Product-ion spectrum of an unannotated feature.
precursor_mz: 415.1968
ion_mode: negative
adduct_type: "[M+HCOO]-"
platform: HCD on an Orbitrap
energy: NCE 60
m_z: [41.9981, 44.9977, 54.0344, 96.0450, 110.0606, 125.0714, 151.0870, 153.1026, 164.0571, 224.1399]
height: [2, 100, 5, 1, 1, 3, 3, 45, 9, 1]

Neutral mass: 370.2005. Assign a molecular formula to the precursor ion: C21H27N4O5-. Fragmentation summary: 153.1026 C8H13N2O-, 151.0870 C8H11N2O-, 125.0714 C6H9N2O-, 54.0344 C3H4N-. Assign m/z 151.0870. C8H11N2O-. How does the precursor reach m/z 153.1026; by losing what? C13H14N2O4. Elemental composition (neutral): C20H26N4O3. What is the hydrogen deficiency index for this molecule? 10. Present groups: amide, lactam, urea, benzene ring, pyrrolidine. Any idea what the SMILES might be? O=C(NC1CC1)C1CCCN1C(=O)NCc1ccc(N2CCCC2=O)cc1.
